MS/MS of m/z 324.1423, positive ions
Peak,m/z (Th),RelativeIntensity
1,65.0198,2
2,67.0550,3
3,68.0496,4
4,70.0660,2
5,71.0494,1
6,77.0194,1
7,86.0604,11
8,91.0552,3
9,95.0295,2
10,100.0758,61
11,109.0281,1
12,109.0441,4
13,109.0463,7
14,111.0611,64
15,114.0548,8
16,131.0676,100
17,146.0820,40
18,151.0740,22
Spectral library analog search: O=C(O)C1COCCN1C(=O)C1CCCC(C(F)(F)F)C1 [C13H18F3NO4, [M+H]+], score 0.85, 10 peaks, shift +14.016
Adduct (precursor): [M+H]+
Formula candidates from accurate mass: C9H18FN7O5 (-1.0 ppm), C14H20F3NO4 (+1.8 ppm), C10H22N5O5P (-2.6 ppm); 39 CHNOPSFCl formulas within 10 ppm
Elemental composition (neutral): C14H20F3NO4
Give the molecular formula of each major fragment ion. 146.0820 C6H12NO3+; 131.0676 C7H9F2+; 100.0758 C5H10NO+
Any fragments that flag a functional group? 70.0660 = pyrrolinium (proline/pyrrolidine immonium)
Structural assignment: COC1(C(=O)O)CCN(C(=O)C2CCCC(C(F)(F)F)C2)C1
Instrument: Bruker timsTOF Pro 2
Which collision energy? 40 eV
Collision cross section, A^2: 173.2
